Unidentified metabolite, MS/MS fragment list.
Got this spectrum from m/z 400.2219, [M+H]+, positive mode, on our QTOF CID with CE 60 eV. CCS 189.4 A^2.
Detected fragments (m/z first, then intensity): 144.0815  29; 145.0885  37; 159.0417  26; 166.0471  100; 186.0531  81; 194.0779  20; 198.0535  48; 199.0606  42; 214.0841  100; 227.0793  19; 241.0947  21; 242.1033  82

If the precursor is [M+H]+, then M = 400.2219 - 1.0073 = 399.2146 Da.
Mass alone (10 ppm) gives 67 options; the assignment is C20H28F3N3O2, error +3.2 ppm, RDBE 7.
Consistent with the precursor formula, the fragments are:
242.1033 C12H13F3N2+, loss of C8H16NO2
241.0947 C12H12F3N2+, loss of C8H17NO2
227.0793 C11H10F3N2+, loss of C9H19NO2
214.0841 C11H11F3N+, loss of C9H18N2O2
199.0606 C10H8F3N+, loss of C10H21N2O2
198.0535 C10H7F3N+, loss of C10H22N2O2
194.0779 C11H10F2N+, loss of C9H19FN2O2
186.0531 C9H7F3N+, loss of C11H22N2O2
159.0417 C8H6F3+, loss of C12H23N3O2
Annotated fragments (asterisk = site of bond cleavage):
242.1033 *c1cc(C(F)(F)F)ccc1N1CCN(C)CC1
241.0947 *c1cc(C(F)(F)F)ccc1N1CCN(C)CC1
227.0793 *c1cc(C(F)(F)F)ccc1N1CCN(*)CC1
159.0417 *Cc1cc(C(F)(F)F)ccc1*
The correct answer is 1-(methoxymethyl)-N-{[2-(4-methylpiperazin-1-yl)-5-(trifluoromethyl)phenyl]methyl}cyclobutane-1-carboxamide, C20H28F3N3O2, SMILES COCC1(C(=O)NCc2cc(C(F)(F)F)ccc2N2CCN(C)CC2)CCC1.
